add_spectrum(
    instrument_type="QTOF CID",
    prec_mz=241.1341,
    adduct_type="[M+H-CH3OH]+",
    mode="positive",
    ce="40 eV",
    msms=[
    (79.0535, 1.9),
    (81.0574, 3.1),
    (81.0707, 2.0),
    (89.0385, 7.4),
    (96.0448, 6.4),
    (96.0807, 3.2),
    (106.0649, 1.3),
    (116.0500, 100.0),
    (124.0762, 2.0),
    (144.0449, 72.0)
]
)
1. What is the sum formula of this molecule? C16H20N2O2
2. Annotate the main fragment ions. 144.0449 C9H6NO+; 116.0500 C8H6N+; 96.0807 C6H10N+; 96.0448 C5H6NO+; 81.0574 C5H7N+
3. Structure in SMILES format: COC1(C)CCCN(C(=O)c2ccc3[nH]ccc3c2)C1
4. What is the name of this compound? 5-(3-methoxy-3-methylpiperidine-1-carbonyl)-1H-indole
